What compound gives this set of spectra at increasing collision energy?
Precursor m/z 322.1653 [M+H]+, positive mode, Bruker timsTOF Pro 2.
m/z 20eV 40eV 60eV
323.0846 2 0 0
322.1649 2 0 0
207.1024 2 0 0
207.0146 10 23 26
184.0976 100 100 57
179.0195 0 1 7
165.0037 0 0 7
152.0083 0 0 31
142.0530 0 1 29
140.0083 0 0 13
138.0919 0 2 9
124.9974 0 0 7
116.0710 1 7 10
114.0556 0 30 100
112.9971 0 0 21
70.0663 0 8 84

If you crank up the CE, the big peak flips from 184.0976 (C9H14NO3+) to 114.0556 (C5H8NO2+).
Question: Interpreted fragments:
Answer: 184.0976 C9H14NO3+; 114.0556 C5H8NO2+; 70.0663 C4H8N+
Question: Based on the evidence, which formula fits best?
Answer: C17H23NO5
Question: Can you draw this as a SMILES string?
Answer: CCOc1ccccc1OCCCC(=O)N1CCCC1C(=O)O
